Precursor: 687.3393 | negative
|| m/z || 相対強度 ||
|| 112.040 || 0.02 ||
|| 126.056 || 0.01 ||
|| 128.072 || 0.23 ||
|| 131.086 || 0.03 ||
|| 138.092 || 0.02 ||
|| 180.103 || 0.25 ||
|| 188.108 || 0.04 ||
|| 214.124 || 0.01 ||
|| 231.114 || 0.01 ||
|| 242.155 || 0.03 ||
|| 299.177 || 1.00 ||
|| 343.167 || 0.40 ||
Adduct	[2M-H]-
Formula	C19H24N2O4
Fragments	343.167 C19H23N2O4-; 299.177 C18H23N2O2-; 180.103 C10H14NO2-
Smiles	CN1C(=O)CCC(C(=O)N2CCCC(C(=O)O)C2)C1c1ccccc1
Instrument	Bruker timsTOF Pro 2
Collision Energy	60 eV
Ccs	253.8
